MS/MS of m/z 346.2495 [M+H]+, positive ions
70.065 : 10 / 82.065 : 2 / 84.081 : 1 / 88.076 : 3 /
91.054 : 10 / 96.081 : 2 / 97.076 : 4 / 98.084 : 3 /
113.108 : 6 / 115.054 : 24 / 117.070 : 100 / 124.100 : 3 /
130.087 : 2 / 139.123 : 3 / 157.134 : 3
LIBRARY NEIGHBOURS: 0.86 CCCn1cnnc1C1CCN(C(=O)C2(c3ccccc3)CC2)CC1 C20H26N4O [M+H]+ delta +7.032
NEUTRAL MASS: 345.2416
FORMULA: C20H31N3O2
FRAGMENTS: 117.070 C9H9+; 115.054 C9H7+; 113.108 C6H13N2+; 91.054 C7H7+; 70.065 C4H8N+
GROUPS: amide, alcohol, tertiary amine, benzene ring, piperazine
SMILES: CN1CCN(CC(O)CN(C)C(=O)CC2CCc3ccccc32)CC1
NAME: 2-(2,3-dihydro-1H-inden-1-yl)-N-[2-hydroxy-3-(4-methylpiperazin-1-yl)propyl]-N-methylacetamide
INSTRUMENT: Bruker timsTOF Pro 2
COLLISION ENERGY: 60 eV
CCS: 178.9
